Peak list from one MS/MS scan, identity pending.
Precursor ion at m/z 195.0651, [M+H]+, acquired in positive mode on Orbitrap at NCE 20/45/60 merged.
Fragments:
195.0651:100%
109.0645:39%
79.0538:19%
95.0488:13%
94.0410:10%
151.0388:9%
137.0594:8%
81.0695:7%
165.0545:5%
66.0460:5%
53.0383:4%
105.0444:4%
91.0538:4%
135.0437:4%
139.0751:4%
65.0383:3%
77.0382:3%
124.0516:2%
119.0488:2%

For [M+H]+ the neutral molecule weighs 195.0651 - 1.0073 = 194.0578.
Accurate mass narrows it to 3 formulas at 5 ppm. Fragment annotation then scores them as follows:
C10H10O4 -0.4 ppm, 97%
C8H12F2OS +0.7 ppm, 79%
C5H11ClN4O2 +4.0 ppm, 7%
Peak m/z 137.0594 is consistent with C8H9O2+, a subformula of C10H10O4 but not of C8H12F2OS.
We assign C10H10O4, which fits the MS/MS peaks best (-0.4 ppm; RDBE = 6).
Assign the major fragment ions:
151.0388 C8H7O3+, loss of C2H4O
109.0645 C7H9O+, loss of C3H2O3
95.0488 C6H7O+, loss of C4H4O3
94.0410 C6H6O+, loss of C4H5O3
79.0538 C6H7+, loss of C4H4O4
Origin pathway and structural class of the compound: Polyketides; Cyclic polyketides; Phthalide derivatives
The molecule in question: 5,7-Dimethoxyphthalide (C10H10O4), SMILES COc1cc2c(c(OC)c1)C(=O)OC2.
